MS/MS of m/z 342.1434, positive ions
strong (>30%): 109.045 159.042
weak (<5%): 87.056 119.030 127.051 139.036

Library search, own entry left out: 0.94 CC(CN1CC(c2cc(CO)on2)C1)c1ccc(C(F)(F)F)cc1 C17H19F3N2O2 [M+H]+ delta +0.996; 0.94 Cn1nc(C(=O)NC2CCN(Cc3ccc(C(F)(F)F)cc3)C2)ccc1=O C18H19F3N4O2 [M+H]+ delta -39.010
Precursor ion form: [M+H]+
Composition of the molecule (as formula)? C16H18F3N3O2
What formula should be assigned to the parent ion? C16H19F3N3O2+
What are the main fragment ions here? 159.042 C8H6F3+, 127.051 C5H7N2O2+, 87.056 C3H7N2O+
Suggested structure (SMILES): O=C(CN(Cc1ccccc1C(F)(F)F)C1CC1)N1CCNC1=O
Which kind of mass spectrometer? Bruker timsTOF Pro 2
CE: 60 eV
Collision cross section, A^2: 168.0
